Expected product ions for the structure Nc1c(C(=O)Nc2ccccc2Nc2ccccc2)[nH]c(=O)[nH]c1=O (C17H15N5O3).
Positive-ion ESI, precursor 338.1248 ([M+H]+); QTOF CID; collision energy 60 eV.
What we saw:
70.0405 | 31%
83.0247 | 29% <C3H3N2O+>
92.0501 | 15% <C6H6N+>
93.0575 | 47% <C6H7N+>
107.0611 | 18% <C6H7N2+>
108.0685 | 21% <C6H8N2+>
109.0036 | 35% <C4HN2O2+>
126.0303 | 100% <C4H4N3O2+>
166.0651 | 23% <C12H8N+>
167.0729 | 43% <C12H9N+>
168.0810 | 55% <C12H10N+>
181.0760 | 9% <C12H9N2+>
182.0841 | 30% <C12H10N2+>
183.0904 | 19%
205.0767 | 94%
220.0875 | 32%
230.0712 | 80%
232.0871 | 10%
233.0952 | 19%
CCS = 179.7
